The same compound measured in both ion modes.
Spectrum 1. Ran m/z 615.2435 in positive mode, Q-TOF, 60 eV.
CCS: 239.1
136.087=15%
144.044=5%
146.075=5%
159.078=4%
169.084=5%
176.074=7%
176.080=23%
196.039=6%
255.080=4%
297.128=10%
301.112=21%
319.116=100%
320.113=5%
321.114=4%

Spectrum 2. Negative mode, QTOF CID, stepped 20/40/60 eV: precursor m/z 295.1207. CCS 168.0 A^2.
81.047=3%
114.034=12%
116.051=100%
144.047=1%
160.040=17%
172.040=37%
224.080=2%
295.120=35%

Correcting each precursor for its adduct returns 296.1271 from 615.2435 as [2M+Na]+, 296.1280 from 295.1207 as [M-H]-.
Question: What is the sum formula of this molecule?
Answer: C16H16N4O2
Question: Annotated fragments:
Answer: from the [2M+Na]+ precursor, 319.116 C16H16N4NaO2+; 176.080 C7H11N3NaO+; 144.044 C9H6NO+; 136.087 C7H10N3+
Question: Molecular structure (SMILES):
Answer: Cc1nnc(COC(=O)c2cccc3cc[nH]c23)n1C1CC1
Question: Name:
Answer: (4-cyclopropyl-5-methyl-4H-1,2,4-triazol-3-yl)methyl 1H-indole-7-carboxylate
